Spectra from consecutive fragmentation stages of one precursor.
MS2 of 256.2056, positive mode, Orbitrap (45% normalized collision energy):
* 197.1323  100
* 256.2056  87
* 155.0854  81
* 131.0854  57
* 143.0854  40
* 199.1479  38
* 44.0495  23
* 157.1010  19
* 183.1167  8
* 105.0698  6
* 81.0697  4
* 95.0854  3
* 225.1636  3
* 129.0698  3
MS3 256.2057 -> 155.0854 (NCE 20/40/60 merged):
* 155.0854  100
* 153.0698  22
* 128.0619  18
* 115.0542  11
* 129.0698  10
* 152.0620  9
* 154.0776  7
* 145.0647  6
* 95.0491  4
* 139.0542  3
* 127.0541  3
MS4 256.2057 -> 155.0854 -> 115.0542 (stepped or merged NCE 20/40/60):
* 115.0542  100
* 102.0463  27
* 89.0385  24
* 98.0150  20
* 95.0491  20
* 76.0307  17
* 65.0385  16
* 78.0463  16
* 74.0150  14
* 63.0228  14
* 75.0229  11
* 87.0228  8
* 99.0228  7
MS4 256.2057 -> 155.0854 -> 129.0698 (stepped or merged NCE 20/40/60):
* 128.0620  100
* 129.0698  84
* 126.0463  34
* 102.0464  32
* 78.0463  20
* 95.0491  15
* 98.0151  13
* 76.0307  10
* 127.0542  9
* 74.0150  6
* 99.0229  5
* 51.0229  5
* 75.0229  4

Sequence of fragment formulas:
C18H26N+ -(C6H15N)-> C12H11+ -(C3H4)-> C9H7+
C18H26N+ -(C6H15N)-> C12H11+ -(C2H2)-> C10H9+
Ion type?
[M+H]+
Composition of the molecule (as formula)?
C18H25N
Translate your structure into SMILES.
Cc1ccc2c(c1)C13CCCCC1C(C2)N(C)CC3
Name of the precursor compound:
N,3-Dimethylmorphinan
